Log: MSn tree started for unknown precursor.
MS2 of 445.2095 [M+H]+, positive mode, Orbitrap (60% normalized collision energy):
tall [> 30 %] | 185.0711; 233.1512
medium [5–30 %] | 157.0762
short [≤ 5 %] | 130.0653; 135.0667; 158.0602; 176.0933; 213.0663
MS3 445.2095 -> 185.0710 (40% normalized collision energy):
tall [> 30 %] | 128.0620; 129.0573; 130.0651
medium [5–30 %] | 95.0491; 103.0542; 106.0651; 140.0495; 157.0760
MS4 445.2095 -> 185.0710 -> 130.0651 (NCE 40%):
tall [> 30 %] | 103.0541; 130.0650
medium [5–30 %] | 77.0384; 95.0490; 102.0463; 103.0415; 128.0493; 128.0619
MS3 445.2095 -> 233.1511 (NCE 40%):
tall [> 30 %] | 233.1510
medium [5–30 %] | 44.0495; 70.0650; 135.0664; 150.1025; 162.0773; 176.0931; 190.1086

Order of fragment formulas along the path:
C23H25N8O2+ -(C12H16N6O)-> C11H9N2O+ -(C2HNO)-> C9H8N+
C23H25N8O2+ -(C12H8N2O2)-> C11H17N6+
formula	C23H24N8O2
smiles	Cc1nnc2ccc(N3CCCN(C(=O)Cn4nc(-c5ccccc5)ccc4=O)CC3)nn12
